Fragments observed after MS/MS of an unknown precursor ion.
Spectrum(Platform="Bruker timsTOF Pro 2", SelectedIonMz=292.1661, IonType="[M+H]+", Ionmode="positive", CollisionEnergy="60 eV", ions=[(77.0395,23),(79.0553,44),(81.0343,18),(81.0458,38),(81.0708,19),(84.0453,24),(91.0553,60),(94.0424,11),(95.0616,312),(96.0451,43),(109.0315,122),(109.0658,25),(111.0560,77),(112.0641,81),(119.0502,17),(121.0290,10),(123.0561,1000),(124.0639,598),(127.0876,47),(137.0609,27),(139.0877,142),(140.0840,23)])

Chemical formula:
C15H21N3O3
Deduced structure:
COc1c(CNC(=O)c2occc2C(C)C)c(C)nn1C
What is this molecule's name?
N-[(5-methoxy-1,3-dimethyl-1H-pyrazol-4-yl)methyl]-3-(propan-2-yl)furan-2-carboxamide
